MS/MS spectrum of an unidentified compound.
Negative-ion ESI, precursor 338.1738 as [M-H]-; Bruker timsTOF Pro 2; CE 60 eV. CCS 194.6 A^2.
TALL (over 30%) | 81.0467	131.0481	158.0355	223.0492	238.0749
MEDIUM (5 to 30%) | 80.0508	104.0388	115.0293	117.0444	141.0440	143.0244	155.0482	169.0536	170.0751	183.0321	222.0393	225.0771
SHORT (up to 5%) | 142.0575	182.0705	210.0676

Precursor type [M-H]-; M(neutral) = 338.1738 + 1.0073 = 339.1811 Da.
The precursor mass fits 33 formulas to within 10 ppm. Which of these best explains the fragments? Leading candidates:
C17H21N7O +0.9 ppm, 99%
C14H22FN7O2 -2.4 ppm, 83%
C15H26N5O2P -3.9 ppm, 83%
C17H26FN3OS +8.9 ppm, 65%
C14H25N7OS -9.0 ppm, 79%
Fragment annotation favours C17H21N7O, with a +0.9 ppm error and RDBE of 11.
Subformula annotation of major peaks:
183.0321 C9H3N4O-, loss of C8H17N3
182.0705 C11H8N3-, loss of C6H12N4O
81.0467 C4H5N2-, loss of C13H15N5O
Portions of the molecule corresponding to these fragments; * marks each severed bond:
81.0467 *c1cc(C)n(*)n1
Match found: C17H21N7O / O=C(Nc1cccc(-c2nnnn2C)c1)c1cc(C)n(C(C)(C)C)n1
